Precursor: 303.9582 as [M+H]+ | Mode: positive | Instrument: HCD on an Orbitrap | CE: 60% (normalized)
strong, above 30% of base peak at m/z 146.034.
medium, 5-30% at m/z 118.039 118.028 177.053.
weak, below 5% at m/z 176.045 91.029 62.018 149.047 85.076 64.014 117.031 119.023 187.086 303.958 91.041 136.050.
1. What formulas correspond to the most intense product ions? 177.053 C8H7N3O2+; 176.045 C8H6N3O2+; 146.034 C7H4N3O+; 118.039 C6H4N3+
2. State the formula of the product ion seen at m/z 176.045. C8H6N3O2+
3. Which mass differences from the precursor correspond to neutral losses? I (an iodine radical) to 177.053; HI (hydrogen iodide) to 176.045
4. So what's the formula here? C8H6IN3O2
5. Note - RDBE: 7
6. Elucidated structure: COC(=O)c1cnc2n[nH]c(I)c2c1
7. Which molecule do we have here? METHYL 3-IODO-1H-PYRAZOLO[3,4-B]PYRIDINE-5-CARBOXYLATE
